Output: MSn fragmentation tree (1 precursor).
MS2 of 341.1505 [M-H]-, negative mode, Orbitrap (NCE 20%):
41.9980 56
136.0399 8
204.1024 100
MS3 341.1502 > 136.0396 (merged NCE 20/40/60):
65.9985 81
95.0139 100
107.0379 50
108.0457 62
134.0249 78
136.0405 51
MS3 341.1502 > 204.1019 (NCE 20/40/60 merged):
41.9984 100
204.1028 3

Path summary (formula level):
C19H21N2O4- -(C12H15NO2)-> C7H6NO2-
C19H21N2O4- -(C7H7NO2)-> C12H14NO2-
{"formula": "C19H22N2O4", "smiles": "CC(O)(CCc1ccccc1)CNC(=O)Nc1ccc2c(c1)OCO2"}
